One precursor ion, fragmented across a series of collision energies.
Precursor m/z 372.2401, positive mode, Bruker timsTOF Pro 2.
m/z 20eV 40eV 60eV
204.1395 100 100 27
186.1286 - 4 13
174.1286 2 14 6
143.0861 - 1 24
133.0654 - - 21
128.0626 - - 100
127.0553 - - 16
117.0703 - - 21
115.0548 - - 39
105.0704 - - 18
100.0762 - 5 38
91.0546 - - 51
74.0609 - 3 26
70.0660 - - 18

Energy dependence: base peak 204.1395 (C13H18NO+) at low CE -> 128.0626 (C10H8+) at high CE.
{"adduct": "[M+H]+", "fragments": "204.1395 C13H18NO+; 186.1286 C13H16N+; 174.1286 C12H16N+; 143.0861 C11H11+; 133.0654 C9H9O+; 128.0626 C10H8+; 127.0553 C10H7+; 117.0703 C9H9+", "formula": "C20H29N5O2", "smiles": "OCC1CN(Cc2nnnn2CC2CCOCC2)CCC1c1ccccc1", "name": "[(3R,4R)-1-({1-[(oxan-4-yl)methyl]-1H-1,2,3,4-tetrazol-5-yl}methyl)-4-phenylpiperidin-3-yl]methanol"}
